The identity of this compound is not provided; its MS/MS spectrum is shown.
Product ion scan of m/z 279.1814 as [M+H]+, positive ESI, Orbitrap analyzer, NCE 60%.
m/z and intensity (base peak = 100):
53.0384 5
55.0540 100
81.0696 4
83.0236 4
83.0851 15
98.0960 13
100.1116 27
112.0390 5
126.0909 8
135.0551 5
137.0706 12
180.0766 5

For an [M+H]+ ion, the uncharged species has mass 279.1814 - 1.0073 = 278.1741 Da.
Only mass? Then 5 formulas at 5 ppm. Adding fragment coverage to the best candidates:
C14H22N4O2 -0.5 ppm, 100%
C9H23ClN8 +2.5 ppm, 90%
C11H23FN4O3 -4.7 ppm, 85%
Only C14H22N4O2 explains m/z 83.0236, assigning it to C3H3N2O+; C9H23ClN8 does not.
The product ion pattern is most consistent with C14H22N4O2 (mass error -0.5 ppm, RDBE 6).
Working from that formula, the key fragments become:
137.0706 C7H9N2O+, loss of C7H14N2O
100.1116 C6H14N+, loss of C8H9N3O2
98.0960 C6H12N+, loss of C8H11N3O2
83.0851 C6H11+, loss of C8H12N4O2
55.0540 C4H7+, loss of C10H16N4O2
Substructures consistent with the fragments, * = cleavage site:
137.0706 *C1CC(c2nnc(C)o2)C1
100.1116 *N1CCCCCC1
98.0960 *N1CCCCCC1
83.0851 *CCCCCC*
So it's c1(C)nnc(C2CC(NC(=O)N3CCCCCC3)C2)o1, which fits C14H22N4O2.
